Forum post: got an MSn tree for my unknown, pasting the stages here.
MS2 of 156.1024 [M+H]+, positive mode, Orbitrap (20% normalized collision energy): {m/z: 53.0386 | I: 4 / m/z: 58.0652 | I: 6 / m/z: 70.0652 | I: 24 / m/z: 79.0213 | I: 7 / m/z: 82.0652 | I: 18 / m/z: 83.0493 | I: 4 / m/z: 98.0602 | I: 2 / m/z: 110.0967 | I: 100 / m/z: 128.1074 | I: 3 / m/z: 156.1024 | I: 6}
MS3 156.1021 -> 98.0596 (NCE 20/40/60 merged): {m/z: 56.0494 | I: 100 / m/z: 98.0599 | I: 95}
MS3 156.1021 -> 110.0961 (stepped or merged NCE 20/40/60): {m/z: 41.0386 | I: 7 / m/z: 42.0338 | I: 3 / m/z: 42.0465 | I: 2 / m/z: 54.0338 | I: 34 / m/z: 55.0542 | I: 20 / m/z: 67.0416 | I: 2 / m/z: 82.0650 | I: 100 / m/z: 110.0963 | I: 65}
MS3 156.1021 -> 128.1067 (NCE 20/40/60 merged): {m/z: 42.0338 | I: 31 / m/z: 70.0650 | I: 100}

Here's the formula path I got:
C8H14NO2+ -(C3H6O)-> C5H8NO+
C8H14NO2+ -(CH2O2)-> C7H12N+
C8H14NO2+ -(CO)-> C7H14NO+
1. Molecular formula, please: C8H13NO2
2. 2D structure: O=C(O)C1(NC2CC2)CCC1
3. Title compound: 1-(cyclopropylamino)cyclobutane-1-carboxylic acid
